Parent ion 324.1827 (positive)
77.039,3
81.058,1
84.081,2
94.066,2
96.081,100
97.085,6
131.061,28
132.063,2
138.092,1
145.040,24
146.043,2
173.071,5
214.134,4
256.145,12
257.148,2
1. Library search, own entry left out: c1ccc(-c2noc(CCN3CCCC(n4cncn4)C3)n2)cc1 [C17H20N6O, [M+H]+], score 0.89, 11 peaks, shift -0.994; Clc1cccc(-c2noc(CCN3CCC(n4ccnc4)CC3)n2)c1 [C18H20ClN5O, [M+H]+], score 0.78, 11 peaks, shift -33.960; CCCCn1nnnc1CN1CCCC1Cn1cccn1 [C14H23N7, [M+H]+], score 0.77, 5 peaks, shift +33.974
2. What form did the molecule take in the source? [M+H]+
3. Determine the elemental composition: C18H21N5O
4. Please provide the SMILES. c1ccc(-c2noc(CCN3CCCC(n4ccnc4)C3)n2)cc1
5. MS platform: Bruker timsTOF Pro 2
6. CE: 40 eV
7. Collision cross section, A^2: 171.4
